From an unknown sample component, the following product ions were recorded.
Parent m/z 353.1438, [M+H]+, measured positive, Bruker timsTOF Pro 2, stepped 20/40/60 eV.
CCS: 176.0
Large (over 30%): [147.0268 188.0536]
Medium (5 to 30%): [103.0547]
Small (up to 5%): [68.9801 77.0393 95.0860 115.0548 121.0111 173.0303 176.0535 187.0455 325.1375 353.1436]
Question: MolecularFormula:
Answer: C19H20N4OS
Question: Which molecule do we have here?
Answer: 3-[3-(but-3-yn-1-yl)-3H-diazirin-3-yl]-N-{[3-(2-methyl-1,3-thiazol-4-yl)phenyl]methyl}propanamide
Question: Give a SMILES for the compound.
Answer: C#CCCC1(CCC(=O)NCc2cccc(-c3csc(C)n3)c2)N=N1
